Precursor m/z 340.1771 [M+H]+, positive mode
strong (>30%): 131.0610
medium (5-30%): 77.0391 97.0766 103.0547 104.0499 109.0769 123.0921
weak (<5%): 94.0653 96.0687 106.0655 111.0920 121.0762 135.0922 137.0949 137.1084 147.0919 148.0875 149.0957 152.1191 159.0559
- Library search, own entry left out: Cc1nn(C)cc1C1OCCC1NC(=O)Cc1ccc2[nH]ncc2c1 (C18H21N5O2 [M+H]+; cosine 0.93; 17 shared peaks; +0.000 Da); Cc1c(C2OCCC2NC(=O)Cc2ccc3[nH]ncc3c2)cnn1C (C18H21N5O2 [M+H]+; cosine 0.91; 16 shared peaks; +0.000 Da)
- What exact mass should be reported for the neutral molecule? 339.1695
- Neutral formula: C18H21N5O2
- Anything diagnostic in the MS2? 77.0391 = phenyl
- Can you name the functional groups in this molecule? amide, benzene ring, pyrazole
- Which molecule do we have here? N-[(2R,3S)-2-(1,3-dimethyl-1H-pyrazol-4-yl)oxolan-3-yl]-2-(1H-indazol-6-yl)acetamide
- Structure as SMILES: Cc1nn(C)cc1C1OCCC1NC(=O)Cc1ccc2cn[nH]c2c1
- Instrument: Bruker timsTOF Pro 2
- Which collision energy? 60 eV
- Collision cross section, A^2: 172.6
